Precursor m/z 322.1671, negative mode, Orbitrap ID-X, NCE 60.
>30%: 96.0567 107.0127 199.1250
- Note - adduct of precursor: [M-H]-
- Which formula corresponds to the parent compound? C18H21N5O
- For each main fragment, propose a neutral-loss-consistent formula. 199.1250 C13H15N2-; 107.0127 C4HN3O-; 96.0567 C4H6N3-
- Structure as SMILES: c12ccccc1N=C(C)C21CCN(C(=O)Nc2cnn(C)c2)CC1
